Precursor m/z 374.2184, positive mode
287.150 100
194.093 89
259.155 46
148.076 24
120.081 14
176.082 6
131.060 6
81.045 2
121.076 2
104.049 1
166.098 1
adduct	[M+H]+
candidate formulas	C19H27N5O3 (-0.7 ppm), C16H31ClF3N3O (+0.9 ppm), C15H31F3N3O2P (+1.4 ppm), C14H30F3N5OS (-3.2 ppm); 21 CHNOPSFCl formulas within 5 ppm
formula	C19H27N5O3
fragments	287.150 C15H19N4O2+; 259.155 C14H19N4O+; 176.082 C9H10N3O+; 148.076 C9H10NO+; 131.060 C8H7N2+; 120.081 C8H10N+
neutral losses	C4H9NO (morpholine) to 287.150
smiles	O=C(C1CCCCN1C(=O)c1ccc(N2CCCC2)nn1)N1CCOCC1
instrument	Orbitrap ID-X
collision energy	stepped or merged NCE 15/20/60
